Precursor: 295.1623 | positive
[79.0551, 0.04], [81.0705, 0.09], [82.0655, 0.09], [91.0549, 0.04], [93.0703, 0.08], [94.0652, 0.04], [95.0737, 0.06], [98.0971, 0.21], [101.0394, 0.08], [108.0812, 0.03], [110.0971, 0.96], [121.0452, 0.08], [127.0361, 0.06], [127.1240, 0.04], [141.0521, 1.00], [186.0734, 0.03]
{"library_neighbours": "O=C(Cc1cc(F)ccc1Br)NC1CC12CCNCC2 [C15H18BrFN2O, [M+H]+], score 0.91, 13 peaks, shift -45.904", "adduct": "[M+H]+", "formula": "C16H20F2N2O", "precursor_ion": "C16H21F2N2O+", "fragments": "141.0521 C8H7F2+; 127.0361 C7H5F2+; 121.0452 C8H6F+; 110.0971 C7H12N+; 98.0971 C6H12N+; 93.0703 C7H9+; 82.0655 C5H8N+; 81.0705 C6H9+", "name": "N-{6-azaspiro[2.5]octan-1-yl}-3-(2,3-difluorophenyl)propanamide", "smiles": "O=C(CCc1cccc(F)c1F)NC1CC12CCNCC2", "instrument": "Bruker timsTOF Pro 2", "collision_energy": "40 eV", "ccs": "161.5"}
